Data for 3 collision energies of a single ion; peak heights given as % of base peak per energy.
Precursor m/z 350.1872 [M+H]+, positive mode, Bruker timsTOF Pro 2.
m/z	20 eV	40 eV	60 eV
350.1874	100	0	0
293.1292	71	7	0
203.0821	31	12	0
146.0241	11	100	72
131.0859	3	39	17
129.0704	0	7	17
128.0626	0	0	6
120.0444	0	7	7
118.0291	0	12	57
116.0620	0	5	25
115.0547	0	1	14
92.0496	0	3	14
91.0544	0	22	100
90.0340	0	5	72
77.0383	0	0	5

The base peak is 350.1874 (C21H24N3O2+) when the collision energy is low and 91.0544 (C7H7+) when it is high.
- Label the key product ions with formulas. 293.1292 C18H17N2O2+, 203.0821 C11H11N2O2+, 146.0241 C8H4NO2+, 131.0859 C10H11+, 129.0704 C10H9+, 118.0291 C7H4NO+, 116.0620 C9H8+, 115.0547 C9H7+
- What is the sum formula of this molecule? C21H23N3O2
- Structure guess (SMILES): C1C(Cc2ccccc2)CN1C(=O)c1cccc(NC(=O)NC2CC2)c1
- What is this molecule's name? 1-[3-(3-benzylazetidine-1-carbonyl)phenyl]-3-cyclopropylurea
